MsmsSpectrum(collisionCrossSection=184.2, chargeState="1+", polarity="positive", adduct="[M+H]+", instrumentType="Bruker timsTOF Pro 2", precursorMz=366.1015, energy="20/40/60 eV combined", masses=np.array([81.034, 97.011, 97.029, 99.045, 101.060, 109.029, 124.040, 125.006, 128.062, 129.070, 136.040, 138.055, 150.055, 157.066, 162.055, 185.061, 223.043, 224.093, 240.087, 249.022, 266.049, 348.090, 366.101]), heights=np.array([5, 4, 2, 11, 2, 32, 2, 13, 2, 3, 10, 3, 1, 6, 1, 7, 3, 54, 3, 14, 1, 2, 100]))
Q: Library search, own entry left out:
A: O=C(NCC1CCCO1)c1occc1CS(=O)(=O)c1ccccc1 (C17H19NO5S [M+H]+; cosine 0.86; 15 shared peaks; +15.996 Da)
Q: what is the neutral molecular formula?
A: C17H19NO6S
Q: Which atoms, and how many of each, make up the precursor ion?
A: C17H20NO6S+
Q: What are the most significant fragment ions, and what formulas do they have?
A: 249.022 C12H9O4S+, 224.093 C11H14NO4+, 125.006 C6H5OS+, 109.029 C6H5O2+, 99.045 C5H7O2+
Q: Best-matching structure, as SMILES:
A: O=C(NCC1COCCO1)c1occc1CS(=O)(=O)c1ccccc1
